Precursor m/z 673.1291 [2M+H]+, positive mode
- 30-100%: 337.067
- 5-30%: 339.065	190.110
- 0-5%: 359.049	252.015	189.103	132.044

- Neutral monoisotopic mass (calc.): 336.0602
- Which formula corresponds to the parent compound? C15H16N2O3S2
- Peak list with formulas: 337.067 C15H17N2O3S2+; 252.015 C11H10NO2S2+; 190.110 C11H14N2O+
- Identify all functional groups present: amide; aniline nitrogen; sulfonamide; benzene ring; thiophene
- Resolved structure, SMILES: O=C(Cc1ccc(NS(=O)(=O)c2cccs2)cc1)N1CCC1
- MS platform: Bruker timsTOF Pro 2
- Collision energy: stepped 20/40/60 eV
- CCS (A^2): 243.2
